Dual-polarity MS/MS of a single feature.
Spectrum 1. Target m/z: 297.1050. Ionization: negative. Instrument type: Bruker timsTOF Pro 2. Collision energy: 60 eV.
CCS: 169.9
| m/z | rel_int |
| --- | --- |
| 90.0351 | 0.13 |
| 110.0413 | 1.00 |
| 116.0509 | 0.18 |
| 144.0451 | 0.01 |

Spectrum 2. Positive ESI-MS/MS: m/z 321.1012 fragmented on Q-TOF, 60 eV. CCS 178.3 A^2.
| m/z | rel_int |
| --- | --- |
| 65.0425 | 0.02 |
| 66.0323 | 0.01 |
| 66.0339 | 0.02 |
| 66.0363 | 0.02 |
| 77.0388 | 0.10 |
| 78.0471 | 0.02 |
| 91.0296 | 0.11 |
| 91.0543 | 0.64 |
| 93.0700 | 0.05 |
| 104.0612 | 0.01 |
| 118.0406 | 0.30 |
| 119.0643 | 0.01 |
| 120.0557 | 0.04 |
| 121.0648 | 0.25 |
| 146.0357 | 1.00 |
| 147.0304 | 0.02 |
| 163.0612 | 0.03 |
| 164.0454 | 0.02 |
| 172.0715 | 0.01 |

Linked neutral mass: 298.1123 from 297.1050 as [M-H]-, 298.1120 from 321.1012 as [M+Na]+
{"formula": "C17H15FN2O2", "fragments": "from the [M+Na]+ precursor, 146.0357 C7H6FNNa+; 118.0406 C8H6O+; 91.0543 C7H7+; 91.0296 C5H3N2+; 77.0388 C6H5+", "smiles": "CC(=O)N1c2ccccc2CC1C(=O)Nc1ccc(F)cc1"}
